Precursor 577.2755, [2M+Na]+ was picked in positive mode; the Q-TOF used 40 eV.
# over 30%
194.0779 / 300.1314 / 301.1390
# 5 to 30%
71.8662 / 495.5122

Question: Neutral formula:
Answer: C14H19N3O3
Question: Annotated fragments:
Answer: 300.1314 C14H19N3NaO3+
